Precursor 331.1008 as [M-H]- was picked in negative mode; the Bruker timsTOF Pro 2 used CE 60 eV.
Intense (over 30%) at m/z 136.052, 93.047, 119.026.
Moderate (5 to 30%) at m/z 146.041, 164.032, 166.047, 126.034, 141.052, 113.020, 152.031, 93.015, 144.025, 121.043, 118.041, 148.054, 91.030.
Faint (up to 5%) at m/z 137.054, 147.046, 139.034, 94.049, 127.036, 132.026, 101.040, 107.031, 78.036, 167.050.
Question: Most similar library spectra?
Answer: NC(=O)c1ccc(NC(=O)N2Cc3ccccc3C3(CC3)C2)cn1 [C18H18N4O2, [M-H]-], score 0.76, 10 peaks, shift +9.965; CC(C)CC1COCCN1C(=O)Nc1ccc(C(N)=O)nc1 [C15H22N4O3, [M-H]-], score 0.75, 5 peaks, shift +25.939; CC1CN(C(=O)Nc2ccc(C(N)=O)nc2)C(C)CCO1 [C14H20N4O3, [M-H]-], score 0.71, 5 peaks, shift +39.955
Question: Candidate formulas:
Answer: C18H20O4S (-0.5 ppm), C16H14F2N4O2 (-1.2 ppm), C8H16ClF3N8O (-2.1 ppm), C19H13FN4O (+2.2 ppm), C11H12N10O3 (-3.9 ppm); 75 CHNOPSFCl formulas within 10 ppm
Question: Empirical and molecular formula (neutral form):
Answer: C16H14F2N4O2
Question: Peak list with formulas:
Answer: 166.047 C9H6F2N-; 164.032 C9H4F2N-; 152.031 C8H4F2N-; 146.041 C9H5FN-; 141.052 C8H7F2-; 136.052 C6H6N3O-; 126.034 C9H4N-; 113.020 C6H3F2-
Question: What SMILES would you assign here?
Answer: NC(=O)c1ccc(NC(=O)N2CCc3c(F)cc(F)cc3C2)cn1
Question: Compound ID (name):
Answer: N-(6-carbamoylpyridin-3-yl)-5,7-difluoro-1,2,3,4-tetrahydroisoquinoline-2-carboxamide
